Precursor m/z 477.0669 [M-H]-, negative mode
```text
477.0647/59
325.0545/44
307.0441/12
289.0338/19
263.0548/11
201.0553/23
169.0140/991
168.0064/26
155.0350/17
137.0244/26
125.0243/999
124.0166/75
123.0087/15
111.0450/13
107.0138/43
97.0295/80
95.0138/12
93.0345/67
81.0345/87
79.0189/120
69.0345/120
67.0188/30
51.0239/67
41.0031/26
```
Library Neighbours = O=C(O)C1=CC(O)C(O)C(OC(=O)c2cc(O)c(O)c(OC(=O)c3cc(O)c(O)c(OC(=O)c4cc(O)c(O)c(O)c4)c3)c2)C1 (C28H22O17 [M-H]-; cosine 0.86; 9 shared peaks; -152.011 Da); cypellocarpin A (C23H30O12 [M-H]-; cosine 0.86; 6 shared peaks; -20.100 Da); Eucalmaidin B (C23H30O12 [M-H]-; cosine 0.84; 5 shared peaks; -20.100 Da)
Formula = C21H18O13
Diagnostic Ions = 169.0140 = gallate
Class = Benzenoids > Benzene and substituted derivatives > Benzoic acids and derivatives
Groups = carboxylic acid; ester; phenol; alcohol; benzene ring
Smiles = O=C(O)C1=CC(O)C(OC(=O)c2cc(O)c(O)c(O)c2)C(OC(=O)c2cc(O)c(O)c(O)c2)C1
Name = 3,4-Di-o-galloylshikimicacid
Reported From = Castanopsis sieboldii, Castanopsis cuspidata
Instrument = Orbitrap ID-X, MSn scans merged into one pseudo-MS2
Collision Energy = NCE 20/30/40/60 merged
